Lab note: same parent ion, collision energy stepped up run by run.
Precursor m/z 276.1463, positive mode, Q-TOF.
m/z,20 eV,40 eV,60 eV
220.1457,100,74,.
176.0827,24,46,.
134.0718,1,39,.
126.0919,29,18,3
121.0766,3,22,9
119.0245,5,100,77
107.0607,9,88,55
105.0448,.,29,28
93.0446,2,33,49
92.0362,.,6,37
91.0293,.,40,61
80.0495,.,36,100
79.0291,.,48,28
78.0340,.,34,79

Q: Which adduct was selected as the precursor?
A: [M+H]+
Q: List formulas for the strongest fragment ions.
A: 126.0919 C7H12NO+; 80.0495 C5H6N+; 78.0340 C5H4N+
Q: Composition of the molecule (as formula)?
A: C13H17N5O2
Q: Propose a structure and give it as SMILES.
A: CCCC1CN(C(=O)c2ccc3nnnn3c2)CCO1
Q: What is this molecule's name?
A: 2-propyl-4-{[1,2,3,4]tetrazolo[1,5-a]pyridine-6-carbonyl}morpholine
